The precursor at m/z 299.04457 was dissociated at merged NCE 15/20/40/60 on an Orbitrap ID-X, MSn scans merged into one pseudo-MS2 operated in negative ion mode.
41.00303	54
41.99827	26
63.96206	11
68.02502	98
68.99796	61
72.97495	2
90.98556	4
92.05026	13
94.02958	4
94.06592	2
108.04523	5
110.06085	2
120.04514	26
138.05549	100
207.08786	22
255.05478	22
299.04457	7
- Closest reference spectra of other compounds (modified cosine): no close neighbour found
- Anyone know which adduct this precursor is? [M-H]-
- Deduce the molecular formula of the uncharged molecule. C10H12N4O5S
- Assign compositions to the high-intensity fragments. 138.05549 C7H8NO2-; 68.99796 C3HO2-; 68.02502 C2H2N3-
- Identify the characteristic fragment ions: 41.99827 = cyanate
- Identify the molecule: Tazobactam
- Annotated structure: CC1(Cn2ccnn2)C(C(=O)O)N2C(=O)CC2S1(=O)=O
